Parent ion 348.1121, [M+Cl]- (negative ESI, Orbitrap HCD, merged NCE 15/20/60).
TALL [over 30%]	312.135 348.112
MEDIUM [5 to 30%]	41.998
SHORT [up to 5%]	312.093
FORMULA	C17H19N3O3
FRAGMENTS	312.135 C17H18N3O3-, 41.998 CNO-
NEUTRAL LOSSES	ClH (hydrogen chloride) to 312.135
GROUPS	amide, methoxy, benzene ring, pyridine
SMILES	c1cnccc1C(=O)NCCCNC(=O)c1cccc(OC)c1
